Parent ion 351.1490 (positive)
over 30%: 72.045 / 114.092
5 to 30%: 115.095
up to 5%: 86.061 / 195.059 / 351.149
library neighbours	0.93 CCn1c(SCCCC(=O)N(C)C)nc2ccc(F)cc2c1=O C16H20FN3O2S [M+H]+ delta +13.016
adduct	[M+H]+
candidate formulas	C16H22N4O3S (+1.3 ppm), C14H24F2N4S2 (+1.9 ppm), C11H23ClN8OS (+3.8 ppm), C11H26ClF2N4O2P (-9.3 ppm); 72 CHNOPSFCl formulas within 10 ppm
formula	C16H22N4O3S
fragments	114.092 C6H12NO+, 72.045 C3H6NO+
groups	urea, morpholine, thiophene
smiles	CCN(C(=O)N1CCOCC1c1nnc(-c2cccs2)o1)C(C)C
instrument	Bruker timsTOF Pro 2
collision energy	20 eV
ccs	182.8
